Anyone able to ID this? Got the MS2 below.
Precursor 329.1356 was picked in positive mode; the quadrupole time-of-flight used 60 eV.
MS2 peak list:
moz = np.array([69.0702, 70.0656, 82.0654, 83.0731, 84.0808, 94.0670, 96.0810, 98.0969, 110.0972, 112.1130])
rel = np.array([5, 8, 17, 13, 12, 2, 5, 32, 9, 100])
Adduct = [M+H]+
Neutral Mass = 328.1279
Precursor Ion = C15H25N2O2S2+
Fragments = 112.1130 C7H14N+; 98.0969 C6H12N+; 82.0654 C5H8N+
Diagnostic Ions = 84.0808 = tetrahydropyridinium (piperidine type)
Formula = C15H24N2O2S2
Rdbe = 5
Groups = tertiary amine; sulfonamide; thioether; benzene ring; piperidine
Smiles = CSc1ccccc1S(=O)(=O)N(C)CC1CCN(C)CC1
